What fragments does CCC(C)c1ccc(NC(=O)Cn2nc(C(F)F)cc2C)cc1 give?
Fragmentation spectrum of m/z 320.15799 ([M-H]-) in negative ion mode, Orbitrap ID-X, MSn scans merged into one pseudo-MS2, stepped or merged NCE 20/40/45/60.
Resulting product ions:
Large: 111.03642 [C5H4FN2-] / 125.05186 [C6H6FN2-] / 151.03120 [C7H4FN2O-] / 171.03741 [C7H5F2N2O-] / 320.15798 [C17H20F2N3O-] | Medium: 50.00347 / 131.04244 [C5H5F2N2-] / 145.05764 [C6H7F2N2-]
